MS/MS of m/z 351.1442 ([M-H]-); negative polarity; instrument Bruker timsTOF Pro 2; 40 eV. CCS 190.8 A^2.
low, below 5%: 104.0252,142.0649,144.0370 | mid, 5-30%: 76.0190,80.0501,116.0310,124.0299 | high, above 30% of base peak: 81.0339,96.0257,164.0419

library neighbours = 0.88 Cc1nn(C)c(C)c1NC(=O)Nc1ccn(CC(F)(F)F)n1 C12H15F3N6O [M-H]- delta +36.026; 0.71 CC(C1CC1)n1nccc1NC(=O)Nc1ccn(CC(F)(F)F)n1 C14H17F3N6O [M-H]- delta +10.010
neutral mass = 352.1511
candidate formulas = C17H19F3N4O (+1.1 ppm), C11H21FN6O6 (+2.3 ppm), C13H21N8O2P (-2.9 ppm), C15H24N6S2 (+3.1 ppm); 61 CHNOPSFCl formulas within 10 ppm
formula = C17H19F3N4O
fragments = 144.0370 C5H4F2N3-, 124.0299 C5H3FN3-, 116.0310 C5H4F2N-
smiles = CC1(C)CC(NC(=O)Nc2ccn(CC(F)(F)F)n2)c2ccccc21
